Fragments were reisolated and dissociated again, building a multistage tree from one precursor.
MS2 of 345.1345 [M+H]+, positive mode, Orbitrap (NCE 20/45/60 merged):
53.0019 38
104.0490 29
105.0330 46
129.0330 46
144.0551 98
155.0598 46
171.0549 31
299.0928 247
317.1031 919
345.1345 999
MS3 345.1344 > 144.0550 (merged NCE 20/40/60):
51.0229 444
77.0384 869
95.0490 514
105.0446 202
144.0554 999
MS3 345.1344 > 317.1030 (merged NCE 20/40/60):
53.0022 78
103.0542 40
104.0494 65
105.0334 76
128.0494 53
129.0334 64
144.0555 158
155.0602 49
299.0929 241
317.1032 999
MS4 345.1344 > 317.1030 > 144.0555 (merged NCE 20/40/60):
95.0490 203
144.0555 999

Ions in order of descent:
C20H17N4O2+ -(C2H4)-> C18H13N4O2+
Formula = C20H16N4O2
Smiles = CCOC(=O)c1cnc2nc(-c3ccccc3)nn2c1-c1ccccc1
